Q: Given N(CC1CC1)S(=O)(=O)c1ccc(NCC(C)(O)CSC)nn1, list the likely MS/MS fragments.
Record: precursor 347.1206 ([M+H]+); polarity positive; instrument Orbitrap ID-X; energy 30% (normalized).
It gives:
55.0542	214
58.9949	57
61.0106	257
101.0418	389
134.0713	38
146.0713	67
148.0868	92
187.0285	40
227.0597	999
239.0600	39
241.0753	99
245.0701	54
275.0632	659
281.1068	964
293.0737	50
329.1097	720
